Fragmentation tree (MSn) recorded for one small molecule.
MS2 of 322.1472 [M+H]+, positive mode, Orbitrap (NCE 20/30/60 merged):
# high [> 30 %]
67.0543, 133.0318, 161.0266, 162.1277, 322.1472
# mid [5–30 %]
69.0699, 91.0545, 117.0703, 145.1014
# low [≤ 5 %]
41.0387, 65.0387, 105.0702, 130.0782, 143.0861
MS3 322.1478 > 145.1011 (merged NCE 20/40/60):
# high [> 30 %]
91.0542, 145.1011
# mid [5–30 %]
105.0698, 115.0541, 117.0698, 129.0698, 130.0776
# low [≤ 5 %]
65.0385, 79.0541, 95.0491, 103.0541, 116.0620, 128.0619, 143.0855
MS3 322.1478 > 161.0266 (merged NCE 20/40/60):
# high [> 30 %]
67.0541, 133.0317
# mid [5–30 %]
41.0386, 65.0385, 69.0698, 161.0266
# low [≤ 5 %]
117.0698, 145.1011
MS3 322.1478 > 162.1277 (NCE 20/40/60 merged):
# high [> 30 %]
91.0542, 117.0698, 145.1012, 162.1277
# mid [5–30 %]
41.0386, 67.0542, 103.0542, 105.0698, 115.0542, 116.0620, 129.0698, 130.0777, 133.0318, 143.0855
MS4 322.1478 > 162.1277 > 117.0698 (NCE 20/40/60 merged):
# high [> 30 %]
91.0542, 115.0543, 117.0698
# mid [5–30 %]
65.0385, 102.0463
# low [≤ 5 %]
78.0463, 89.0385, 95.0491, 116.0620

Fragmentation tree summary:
C17H24NO3S+ -(C6H11NO3S)-> C11H13+
C17H24NO3S+ -(C11H15N)-> C6H9O3S+
C17H24NO3S+ -(C6H8O3S)-> C11H16N+ -(C2H7N)-> C9H9+
Formula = C17H23NO3S
Smiles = CC1(C)c2ccccc2CCN1C(=O)C1CCS(=O)(=O)CC1
